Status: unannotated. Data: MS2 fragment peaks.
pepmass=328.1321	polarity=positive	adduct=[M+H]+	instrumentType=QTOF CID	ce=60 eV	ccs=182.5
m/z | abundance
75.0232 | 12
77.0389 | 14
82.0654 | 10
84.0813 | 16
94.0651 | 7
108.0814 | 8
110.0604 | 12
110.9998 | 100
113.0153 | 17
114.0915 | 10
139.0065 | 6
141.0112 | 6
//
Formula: C16H22ClNO4. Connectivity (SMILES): COCC1CN(C(=O)COc2ccc(Cl)cc2)CC(C)(C)O1.
